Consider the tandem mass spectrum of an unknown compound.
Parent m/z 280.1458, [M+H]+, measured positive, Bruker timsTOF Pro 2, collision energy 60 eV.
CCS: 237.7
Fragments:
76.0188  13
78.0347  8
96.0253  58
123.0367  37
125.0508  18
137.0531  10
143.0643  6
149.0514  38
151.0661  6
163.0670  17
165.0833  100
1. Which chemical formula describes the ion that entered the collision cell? C14H19FN3O2+
2. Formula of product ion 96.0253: C5H3FN+
3. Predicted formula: C14H18FN3O2
4. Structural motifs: amide, aniline nitrogen, pyridine, morpholine, pyrrolidine, aryl fluoride
5. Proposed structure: O=C(C1CCCN1c1cccc(F)n1)N1CCOCC1
